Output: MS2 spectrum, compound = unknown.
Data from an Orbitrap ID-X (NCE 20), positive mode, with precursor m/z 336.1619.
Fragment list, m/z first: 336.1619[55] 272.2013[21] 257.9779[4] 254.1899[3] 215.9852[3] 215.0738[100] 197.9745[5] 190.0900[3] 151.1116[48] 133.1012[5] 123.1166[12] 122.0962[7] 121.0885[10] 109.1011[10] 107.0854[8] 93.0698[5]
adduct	[M+H]+
formula	C18H25NO3S
smiles	Cc1ccc(NS(=O)(=O)CC23CCC(CC2=O)C3(C)C)cc1C
